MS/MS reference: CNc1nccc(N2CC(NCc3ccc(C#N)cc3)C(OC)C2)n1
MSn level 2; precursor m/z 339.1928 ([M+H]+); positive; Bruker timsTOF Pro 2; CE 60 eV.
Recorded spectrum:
strong (>30%): 81.046 [C4H5N2+] 108.056 [C5H6N3+] 109.064 116.050 [C8H6N+] 120.056 [C6H6N3+] 137.083 [C6H9N4+] 147.068 [C7H7N4+] 148.075 149.083 [C7H9N4+] 175.098 [C9H11N4+] 177.115 [C9H13N4+]
medium (5-30%): 89.039 [C7H5+] 107.049 119.049 163.099 [C8H11N4+] 176.095
